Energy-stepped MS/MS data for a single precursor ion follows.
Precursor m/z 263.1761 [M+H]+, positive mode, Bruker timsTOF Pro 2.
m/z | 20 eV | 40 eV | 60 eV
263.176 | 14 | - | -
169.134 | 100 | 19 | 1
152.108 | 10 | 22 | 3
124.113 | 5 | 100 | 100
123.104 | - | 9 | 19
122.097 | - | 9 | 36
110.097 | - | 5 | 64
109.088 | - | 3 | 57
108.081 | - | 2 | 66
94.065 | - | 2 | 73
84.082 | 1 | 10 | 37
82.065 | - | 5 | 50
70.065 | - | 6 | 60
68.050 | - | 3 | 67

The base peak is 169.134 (C9H17N2O+) when the collision energy is low and 124.113 (C8H14N+) when it is high.
Chemical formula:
C15H22N2O2
2D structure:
CC(C)(CN1CCC(C(N)=O)C1)Oc1ccccc1
